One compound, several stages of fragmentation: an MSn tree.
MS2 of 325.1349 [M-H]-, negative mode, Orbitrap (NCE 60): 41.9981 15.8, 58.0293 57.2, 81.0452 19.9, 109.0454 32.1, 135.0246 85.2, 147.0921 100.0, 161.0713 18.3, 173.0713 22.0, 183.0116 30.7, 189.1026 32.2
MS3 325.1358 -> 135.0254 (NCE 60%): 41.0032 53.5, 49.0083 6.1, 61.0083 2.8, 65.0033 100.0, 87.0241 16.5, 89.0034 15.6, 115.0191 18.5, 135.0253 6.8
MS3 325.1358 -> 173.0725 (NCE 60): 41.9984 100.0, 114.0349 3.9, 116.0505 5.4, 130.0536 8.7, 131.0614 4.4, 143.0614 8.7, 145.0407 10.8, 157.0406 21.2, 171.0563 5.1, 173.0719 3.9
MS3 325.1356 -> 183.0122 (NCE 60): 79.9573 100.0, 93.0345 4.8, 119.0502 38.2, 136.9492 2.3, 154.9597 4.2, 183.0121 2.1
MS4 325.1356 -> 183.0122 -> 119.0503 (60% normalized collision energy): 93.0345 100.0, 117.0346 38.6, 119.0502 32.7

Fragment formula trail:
C19H18FN2O2- -(C11H14N2O)-> C8H4FO-
C19H18FN2O2- -(C9H9FO)-> C10H9N2O-
- Chemical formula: C19H19FN2O2
- Structure, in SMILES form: Fc1cccc(CC(=O)N2CCCc3c(NC(C)=O)cccc32)c1
